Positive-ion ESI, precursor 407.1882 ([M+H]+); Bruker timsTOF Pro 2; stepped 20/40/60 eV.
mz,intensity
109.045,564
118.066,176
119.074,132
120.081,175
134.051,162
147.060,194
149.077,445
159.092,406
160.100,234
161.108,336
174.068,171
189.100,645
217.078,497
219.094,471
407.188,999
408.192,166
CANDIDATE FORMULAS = C23H23FN4O2 (+1.0 ppm), C12H29Cl2FN8O2 (+8.5 ppm), C14H33Cl2FN6S (-9.7 ppm); 126 CHNOPSFCl formulas within 10 ppm
FORMULA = C23H23FN4O2
FRAGMENTS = 219.094 C12H12FN2O+; 217.078 C12H10FN2O+; 161.108 C10H13N2+; 149.077 C10H10F+; 109.045 C7H6F+
SMILES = c1(C)ccc(F)cc1C1(c2noc(C(=O)N3CCN(c4ccccc4)CC3)n2)CC1
